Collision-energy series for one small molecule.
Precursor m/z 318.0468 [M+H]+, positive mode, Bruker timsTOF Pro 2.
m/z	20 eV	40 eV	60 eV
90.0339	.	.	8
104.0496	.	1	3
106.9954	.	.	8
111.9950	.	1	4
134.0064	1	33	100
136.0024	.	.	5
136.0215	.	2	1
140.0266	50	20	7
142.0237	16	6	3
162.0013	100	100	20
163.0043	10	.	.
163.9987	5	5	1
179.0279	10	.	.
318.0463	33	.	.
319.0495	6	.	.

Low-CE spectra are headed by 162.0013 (C8H4NOS+); high-CE spectra are headed by 134.0064 (C7H4NS+).
Fragments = 179.0279 C8H7N2OS+; 162.0013 C8H4NOS+; 140.0266 C7H7ClN+; 134.0064 C7H4NS+
Formula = C15H12ClN3OS
Smiles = CC(NC(=O)c1ccc2ncsc2c1)c1ccc(Cl)cn1
